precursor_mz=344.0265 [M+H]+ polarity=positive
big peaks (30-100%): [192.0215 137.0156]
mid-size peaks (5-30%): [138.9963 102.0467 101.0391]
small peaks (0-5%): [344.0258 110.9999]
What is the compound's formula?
C16H10ClN3O2S
Which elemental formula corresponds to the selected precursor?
C16H11ClN3O2S+
Major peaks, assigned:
192.0215 C10H7ClNO+; 110.9999 C6H4Cl+
SMILES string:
O=c1c2sccc2ncn1Cc1ncc(-c2ccc(Cl)cc2)o1
Known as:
3-{[5-(4-chlorophenyl)-1,3-oxazol-2-yl]methyl}-3H,4H-thieno[3,2-d]pyrimidin-4-one
Which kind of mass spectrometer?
Bruker timsTOF Pro 2
Energy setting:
20/40/60 eV combined
CCS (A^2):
182.0
